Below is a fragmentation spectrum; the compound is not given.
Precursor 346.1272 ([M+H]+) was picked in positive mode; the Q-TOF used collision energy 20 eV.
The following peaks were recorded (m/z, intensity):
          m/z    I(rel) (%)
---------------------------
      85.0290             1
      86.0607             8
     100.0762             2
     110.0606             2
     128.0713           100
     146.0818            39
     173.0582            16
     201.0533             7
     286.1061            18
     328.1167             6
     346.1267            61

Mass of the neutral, [M+H]+ basis: 346.1272 - 1.0073 = 345.1199 Da
Only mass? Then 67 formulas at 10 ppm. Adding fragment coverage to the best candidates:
C12H20N5O5P -0.8 ppm, 100%
C11H24NO9P +3.1 ppm, 99%
C16H18F3NO4 +3.3 ppm, 100%
C14H15N7O4 +4.0 ppm, 100%
C16H18F3NO4 or C14H15N7O4? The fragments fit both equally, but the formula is C16H18F3NO4 (+3.3 ppm, RDBE 7).
Annotated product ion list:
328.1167 C16H17F3NO3+, loss of water (H2O)
286.1061 C14H15F3NO2+, loss of acetic acid (C2H4O2)
201.0533 C10H8F3O+, loss of C6H11NO3
173.0582 C9H8F3+, loss of C7H11NO4
146.0818 C6H12NO3+, loss of C10H7F3O
128.0713 C6H10NO2+, loss of C10H9F3O2
86.0607 C4H8NO+, loss of C12H11F3O3
Pieces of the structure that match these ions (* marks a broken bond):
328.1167 *C(=O)CC1CN(C(=O)CCc2ccc(C(F)(F)F)cc2)CCO1
286.1061 *C1CN(C(=O)CCc2ccc(C(F)(F)F)cc2)CCO1
201.0533 *C(=O)CCc1ccc(C(F)(F)F)cc1
173.0582 *CCc1ccc(C(F)(F)F)cc1
The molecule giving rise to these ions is c1cc(C(F)(F)F)ccc1CCC(=O)N1CCOC(CC(=O)O)C1 (C16H18F3NO4).
